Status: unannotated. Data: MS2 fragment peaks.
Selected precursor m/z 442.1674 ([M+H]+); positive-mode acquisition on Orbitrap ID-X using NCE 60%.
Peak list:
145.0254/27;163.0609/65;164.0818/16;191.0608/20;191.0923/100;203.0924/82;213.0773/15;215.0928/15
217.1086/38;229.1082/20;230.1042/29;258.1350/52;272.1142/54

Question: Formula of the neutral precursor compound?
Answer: C25H20FN5O2
Question: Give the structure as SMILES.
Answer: O=C(NCCn1ncc2c(=O)n(Cc3ccc(F)cc3)cnc21)c1cccc2ccccc12
